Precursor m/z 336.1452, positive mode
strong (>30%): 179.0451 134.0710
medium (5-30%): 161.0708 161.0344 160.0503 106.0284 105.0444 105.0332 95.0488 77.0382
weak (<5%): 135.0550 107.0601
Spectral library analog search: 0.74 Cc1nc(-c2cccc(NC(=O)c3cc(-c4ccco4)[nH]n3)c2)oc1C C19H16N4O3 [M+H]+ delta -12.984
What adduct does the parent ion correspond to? [M+H]+
Formula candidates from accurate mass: C18H17N5O2 (-0.9 ppm), C9H23ClFN5O5 (+2.2 ppm), C15H18FN5O3 (-4.3 ppm); 24 CHNOPSFCl formulas within 5 ppm
From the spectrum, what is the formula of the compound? C18H17N5O2
Functional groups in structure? amide; benzene ring; furan; pyrazole
Structure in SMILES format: c1ccoc1-c1cc(C(=O)Nc2ccc3cnn(C(C)C)c3c2)n[nH]1
Instrument: Orbitrap ID-X
Which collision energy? NCE 60%
